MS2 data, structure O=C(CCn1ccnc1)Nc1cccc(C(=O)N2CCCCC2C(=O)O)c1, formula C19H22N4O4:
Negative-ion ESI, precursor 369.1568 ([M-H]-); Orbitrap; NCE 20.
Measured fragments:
> 67.030 9
> 201.102 3
> 257.129 7
> 301.119 100
> 369.157 27
